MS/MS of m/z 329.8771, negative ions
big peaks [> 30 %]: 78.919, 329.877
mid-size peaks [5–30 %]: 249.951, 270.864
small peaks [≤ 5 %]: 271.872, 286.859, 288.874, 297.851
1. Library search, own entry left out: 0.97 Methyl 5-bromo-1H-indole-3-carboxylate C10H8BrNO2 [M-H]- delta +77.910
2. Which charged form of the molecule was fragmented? [M-H]-
3. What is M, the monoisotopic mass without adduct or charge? 330.8844
4. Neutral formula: C10H7Br2NO2
5. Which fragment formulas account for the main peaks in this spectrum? 270.864 C8H3Br2N-; 249.951 C10H5BrNO2-; 78.919 Br-
6. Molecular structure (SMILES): COC(=O)c1c[nH]c2cc(Br)c(Br)cc12
7. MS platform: Orbitrap ID-X, MSn scans merged into one pseudo-MS2
8. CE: NCE 20/40/60 merged
